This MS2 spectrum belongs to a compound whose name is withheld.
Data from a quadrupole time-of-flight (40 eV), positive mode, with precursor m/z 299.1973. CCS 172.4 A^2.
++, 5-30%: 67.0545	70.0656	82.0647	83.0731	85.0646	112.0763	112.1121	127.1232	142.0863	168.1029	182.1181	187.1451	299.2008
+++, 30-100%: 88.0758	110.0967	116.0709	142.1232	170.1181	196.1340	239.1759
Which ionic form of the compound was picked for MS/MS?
[M+H]+
Formula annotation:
C15H26N2O4
Which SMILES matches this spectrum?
C1CC(NC(=O)C2CCOCC2)CCN1C(C)C(=O)OC
